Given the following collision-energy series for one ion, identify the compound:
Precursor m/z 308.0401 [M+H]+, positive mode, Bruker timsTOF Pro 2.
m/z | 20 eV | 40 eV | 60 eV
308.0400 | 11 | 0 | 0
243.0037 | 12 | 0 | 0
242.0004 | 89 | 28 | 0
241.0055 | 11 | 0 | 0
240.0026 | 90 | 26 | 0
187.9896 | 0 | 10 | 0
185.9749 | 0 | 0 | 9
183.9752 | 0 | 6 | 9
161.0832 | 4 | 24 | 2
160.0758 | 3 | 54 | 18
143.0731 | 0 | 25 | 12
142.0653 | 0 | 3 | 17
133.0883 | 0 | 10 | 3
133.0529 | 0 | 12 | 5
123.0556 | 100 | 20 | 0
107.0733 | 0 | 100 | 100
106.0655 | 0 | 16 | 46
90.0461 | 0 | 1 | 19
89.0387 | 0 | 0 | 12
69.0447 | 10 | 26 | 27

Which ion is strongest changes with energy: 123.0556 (C6H7N2O+) at the low end, 107.0733 (C7H9N+) at the high end.
FORMULA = C13H14BrN3O
SMILES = Cc1cc(Br)ccc1NC(=O)CCn1cccn1
